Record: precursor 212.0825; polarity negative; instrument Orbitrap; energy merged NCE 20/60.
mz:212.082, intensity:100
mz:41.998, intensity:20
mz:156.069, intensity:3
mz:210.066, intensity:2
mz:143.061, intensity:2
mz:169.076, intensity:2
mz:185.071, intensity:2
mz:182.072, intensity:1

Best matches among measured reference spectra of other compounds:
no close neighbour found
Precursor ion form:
[M-H]-
Exact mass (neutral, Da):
213.0902
Formula:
C12H11N3O
MS2 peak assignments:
41.998 CNO-
Compound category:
Organoheterocyclic compounds / Pyrrolopyridines
Proposed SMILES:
O=C1NCCc2[nH]c(-c3ccncc3)cc21
